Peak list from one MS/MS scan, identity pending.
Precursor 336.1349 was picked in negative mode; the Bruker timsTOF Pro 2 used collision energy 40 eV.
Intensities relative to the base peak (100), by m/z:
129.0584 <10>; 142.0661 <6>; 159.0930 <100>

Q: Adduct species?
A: [M-H]-
Q: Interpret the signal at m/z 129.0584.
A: C9H7N-
Q: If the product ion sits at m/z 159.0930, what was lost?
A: C9H7NO3
Q: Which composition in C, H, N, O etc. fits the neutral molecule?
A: C19H19N3O3
Q: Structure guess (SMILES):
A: O=C(NCCc1c[nH]c2ccccc12)NCc1ccc2c(c1)OCO2
